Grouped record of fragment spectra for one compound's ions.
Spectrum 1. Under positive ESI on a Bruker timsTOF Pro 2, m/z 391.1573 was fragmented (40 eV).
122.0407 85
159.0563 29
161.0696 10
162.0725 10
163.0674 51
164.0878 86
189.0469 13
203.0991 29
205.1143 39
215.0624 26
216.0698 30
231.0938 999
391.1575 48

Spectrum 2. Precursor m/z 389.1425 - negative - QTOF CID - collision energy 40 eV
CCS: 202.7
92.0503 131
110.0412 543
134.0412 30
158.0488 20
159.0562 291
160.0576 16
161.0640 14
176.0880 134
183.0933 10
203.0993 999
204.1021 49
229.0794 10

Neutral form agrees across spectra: 390.1500 from 391.1573 as [M+H]+; 390.1498 from 389.1425 as [M-H]-.
Neutral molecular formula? C22H19FN4O2
Fragmentation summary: from the [M+H]+ precursor, 231.0938 C13H12FN2O+, 205.1143 C12H14FN2+, 163.0674 C9H8FN2+
What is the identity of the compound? 1-(4-fluorophenyl)-N-[4-(1,3-oxazol-5-yl)phenyl]-5-(propan-2-yl)-1H-pyrazole-4-carboxamide
Enter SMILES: CC(C)c1c(C(=O)Nc2ccc(-c3cnco3)cc2)cnn1-c1ccc(F)cc1
